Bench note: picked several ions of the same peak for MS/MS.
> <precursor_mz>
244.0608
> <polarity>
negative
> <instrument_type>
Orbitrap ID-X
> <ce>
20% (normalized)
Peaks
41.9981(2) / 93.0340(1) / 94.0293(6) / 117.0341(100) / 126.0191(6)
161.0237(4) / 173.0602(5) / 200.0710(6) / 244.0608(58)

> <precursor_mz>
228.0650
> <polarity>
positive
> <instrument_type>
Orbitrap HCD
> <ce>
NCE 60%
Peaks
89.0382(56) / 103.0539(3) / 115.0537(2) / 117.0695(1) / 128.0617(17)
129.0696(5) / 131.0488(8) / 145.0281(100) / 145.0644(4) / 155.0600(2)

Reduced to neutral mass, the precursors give 245.0681 from 244.0608 as [M-H]-; 245.0683 from 228.0650 as [M+H-H2O]+.
Q: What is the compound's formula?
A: C13H11NO4
Q: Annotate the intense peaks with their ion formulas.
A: from the [M-H]- precursor, 200.0710 C12H10NO2-; 126.0191 C5H4NO3-; 117.0341 C8H5O-; 94.0293 C5H4NO-
Q: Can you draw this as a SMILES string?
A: O=C(NC1(C(=O)O)CC1)c1cc2ccccc2o1
